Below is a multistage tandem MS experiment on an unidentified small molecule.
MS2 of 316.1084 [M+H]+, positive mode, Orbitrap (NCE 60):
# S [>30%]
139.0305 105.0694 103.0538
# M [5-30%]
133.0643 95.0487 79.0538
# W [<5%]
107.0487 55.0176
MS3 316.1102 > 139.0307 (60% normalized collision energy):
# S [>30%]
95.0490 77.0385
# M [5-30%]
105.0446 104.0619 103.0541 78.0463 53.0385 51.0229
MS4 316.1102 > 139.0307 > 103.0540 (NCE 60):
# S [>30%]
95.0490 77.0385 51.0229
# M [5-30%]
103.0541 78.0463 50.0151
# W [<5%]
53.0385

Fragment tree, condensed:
C18H19ClNO2+ -(C10H11NO2)-> C8H8Cl+ -(ClH)-> C8H7+
{"formula": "C18H18ClNO2", "smiles": "c1ccc(Cl)cc1CCNC(=O)C1COc2ccccc2C1"}
